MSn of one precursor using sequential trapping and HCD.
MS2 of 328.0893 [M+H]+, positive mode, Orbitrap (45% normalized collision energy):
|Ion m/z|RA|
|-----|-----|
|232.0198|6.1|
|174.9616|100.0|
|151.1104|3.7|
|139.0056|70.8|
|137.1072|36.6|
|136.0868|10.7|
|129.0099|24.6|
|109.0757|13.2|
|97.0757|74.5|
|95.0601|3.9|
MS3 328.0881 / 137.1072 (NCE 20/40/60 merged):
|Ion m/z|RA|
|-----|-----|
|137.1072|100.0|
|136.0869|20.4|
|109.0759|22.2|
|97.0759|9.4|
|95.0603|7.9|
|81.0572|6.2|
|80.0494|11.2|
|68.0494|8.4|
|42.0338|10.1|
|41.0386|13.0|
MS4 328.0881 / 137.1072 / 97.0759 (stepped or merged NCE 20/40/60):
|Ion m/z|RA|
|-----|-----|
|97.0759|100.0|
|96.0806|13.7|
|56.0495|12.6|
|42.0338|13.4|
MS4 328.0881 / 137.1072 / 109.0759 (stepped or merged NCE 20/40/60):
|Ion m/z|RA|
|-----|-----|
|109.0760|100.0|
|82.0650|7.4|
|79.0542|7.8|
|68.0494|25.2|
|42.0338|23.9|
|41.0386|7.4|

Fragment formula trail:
C14H19ClN3O2S+, minus C6H6ClNO2S gives C8H13N2+, minus C3H4 gives C5H9N2+
C14H19ClN3O2S+, minus C6H6ClNO2S gives C8H13N2+, minus C2H4 gives C6H9N2+
formula: C14H18ClN3O2S
smiles: Cc1cc(C)n(CC(C)NS(=O)(=O)c2ccc(Cl)cc2)n1
